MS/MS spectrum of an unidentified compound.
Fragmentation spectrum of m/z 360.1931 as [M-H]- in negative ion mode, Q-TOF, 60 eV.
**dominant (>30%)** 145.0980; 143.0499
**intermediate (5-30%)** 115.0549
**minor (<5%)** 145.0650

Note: [M-H]- assumed; M = 360.1931 + 1.0073 = 361.2004 Da.
Mass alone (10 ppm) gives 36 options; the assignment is C19H27N3O4, error +0.6 ppm, RDBE 8.
Subformula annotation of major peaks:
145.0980 C6H13N2O2-, loss of C13H13NO2
145.0650 C10H9O-, loss of C9H17N3O3
143.0499 C10H7O-, loss of C9H19N3O3
115.0549 C9H7-, loss of C10H19N3O4
Note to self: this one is CC(=O)N1CCc2ccccc2C1CC(=O)N(CCN(C)C)CC(=O)O, C19H27N3O4.
